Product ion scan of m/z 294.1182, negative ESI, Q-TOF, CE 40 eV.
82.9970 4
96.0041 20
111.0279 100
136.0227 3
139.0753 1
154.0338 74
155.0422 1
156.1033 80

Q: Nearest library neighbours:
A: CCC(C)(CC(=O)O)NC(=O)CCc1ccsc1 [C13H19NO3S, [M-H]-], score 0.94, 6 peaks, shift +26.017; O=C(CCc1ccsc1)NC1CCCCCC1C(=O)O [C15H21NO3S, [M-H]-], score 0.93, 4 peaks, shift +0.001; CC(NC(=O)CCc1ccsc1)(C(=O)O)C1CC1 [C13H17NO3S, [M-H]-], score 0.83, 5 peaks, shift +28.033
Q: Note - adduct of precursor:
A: [M-H]-
Q: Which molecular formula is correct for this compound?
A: C15H21NO3S
Q: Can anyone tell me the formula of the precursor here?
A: C15H20NO3S-
Q: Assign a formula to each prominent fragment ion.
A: 156.1033 C8H14NO2-, 154.0338 C7H8NOS-, 111.0279 C6H7S-
Q: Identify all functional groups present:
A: carboxylic acid, amide, thiophene
Q: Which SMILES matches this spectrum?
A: O=C(O)CC1(NC(=O)CCc2ccsc2)CCCCC1
